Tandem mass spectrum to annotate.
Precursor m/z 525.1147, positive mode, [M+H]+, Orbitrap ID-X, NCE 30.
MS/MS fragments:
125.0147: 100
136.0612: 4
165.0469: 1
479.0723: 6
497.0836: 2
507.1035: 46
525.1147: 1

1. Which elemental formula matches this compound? C23H20ClF3N4O5
2. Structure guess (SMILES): c1(Cn2c(Oc3cccc(OC(F)(F)F)c3)nc3c2c(=O)n(CCCO)c(=O)n3C)ccc(Cl)cc1
